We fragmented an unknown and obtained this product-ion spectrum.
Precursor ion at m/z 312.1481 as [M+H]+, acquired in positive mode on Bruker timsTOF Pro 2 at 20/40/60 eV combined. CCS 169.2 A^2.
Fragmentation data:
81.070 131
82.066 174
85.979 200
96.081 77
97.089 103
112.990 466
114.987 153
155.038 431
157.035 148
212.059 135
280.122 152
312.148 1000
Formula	C15H22ClN3O2
Smiles	COCC1(C)CCN(C(=O)c2nc(C(C)C)ncc2Cl)C1
